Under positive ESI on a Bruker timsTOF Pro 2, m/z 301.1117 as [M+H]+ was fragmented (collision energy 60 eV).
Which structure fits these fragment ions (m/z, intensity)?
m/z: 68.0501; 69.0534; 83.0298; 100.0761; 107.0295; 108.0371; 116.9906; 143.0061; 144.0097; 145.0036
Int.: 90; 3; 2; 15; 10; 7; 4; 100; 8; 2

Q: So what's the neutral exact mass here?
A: 300.1041
Q: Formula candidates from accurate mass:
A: C14H18ClFN2O2 (+1.1 ppm), C13H18FN2O3P (+1.7 ppm), C12H23ClFO3P (-4.4 ppm), C11H24O5S2 (-7.0 ppm); 40 CHNOPSFCl formulas within 10 ppm
Q: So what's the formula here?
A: C14H18ClFN2O2
Q: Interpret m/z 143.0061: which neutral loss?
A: C7H14N2O2
Q: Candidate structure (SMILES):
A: COC1CNC(C(=O)N(C)Cc2ccc(F)cc2Cl)C1
Q: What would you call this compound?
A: (2R,4R)-N-[(2-chloro-4-fluorophenyl)methyl]-4-methoxy-N-methylpyrrolidine-2-carboxamide
